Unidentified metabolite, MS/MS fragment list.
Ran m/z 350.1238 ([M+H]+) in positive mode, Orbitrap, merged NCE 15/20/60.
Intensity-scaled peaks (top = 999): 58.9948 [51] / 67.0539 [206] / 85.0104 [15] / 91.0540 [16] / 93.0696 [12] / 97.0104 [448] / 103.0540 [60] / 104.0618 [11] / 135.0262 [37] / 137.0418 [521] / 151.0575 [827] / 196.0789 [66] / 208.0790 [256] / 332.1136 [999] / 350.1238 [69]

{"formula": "C18H23NO2S2", "groups": "amide; alcohol; thiophene", "smiles": "CC(O)(CNC(=O)C1(c2cccs2)CCCC1)Cc1ccsc1", "name": "N-{2-hydroxy-2-[(thiophen-3-yl)methyl]propyl}-1-(thiophen-2-yl)cyclopentane-1-carboxamide"}
